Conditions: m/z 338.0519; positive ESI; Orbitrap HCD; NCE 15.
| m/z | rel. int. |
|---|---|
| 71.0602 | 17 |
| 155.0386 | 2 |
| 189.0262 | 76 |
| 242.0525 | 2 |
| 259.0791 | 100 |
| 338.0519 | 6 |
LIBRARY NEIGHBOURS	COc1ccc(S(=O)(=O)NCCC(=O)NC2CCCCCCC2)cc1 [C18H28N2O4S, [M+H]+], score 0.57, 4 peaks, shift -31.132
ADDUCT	[M+H]+
NEUTRAL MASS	337.0449
FORMULA	C8H15N7O2S3
PRECURSOR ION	C8H16N7O2S3+
FRAGMENTS	259.0791 C8H15N6S2+, 189.0262 C5H9N4S2+, 71.0602 C3H7N2+
CLASS	Organoheterocyclic compounds > Azoles > Thiazoles
SMILES	C(N)(N)=Nc1nc(CSCCC(N)=NS(N)(=O)=O)cs1
NAME	famotidine
